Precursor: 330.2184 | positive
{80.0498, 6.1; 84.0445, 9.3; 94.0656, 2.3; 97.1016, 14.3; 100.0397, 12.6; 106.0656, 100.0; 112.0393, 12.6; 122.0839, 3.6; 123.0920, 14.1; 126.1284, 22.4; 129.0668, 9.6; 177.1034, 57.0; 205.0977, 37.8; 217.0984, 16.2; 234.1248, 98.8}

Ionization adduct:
[M+H]+
What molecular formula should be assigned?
C19H27N3O2
Which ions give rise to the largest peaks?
234.1248 C12H16N3O2+; 177.1034 C10H13N2O+; 106.0656 C7H8N+
Fragment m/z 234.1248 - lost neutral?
C7H12
Structural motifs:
amide; lactam; pyridine
Suggested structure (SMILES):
CC1CCC(N2CC(C(=O)NC(C)c3ccncc3)CC2=O)CC1
MS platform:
Bruker timsTOF Pro 2
CE:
40 eV
Collision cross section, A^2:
183.1
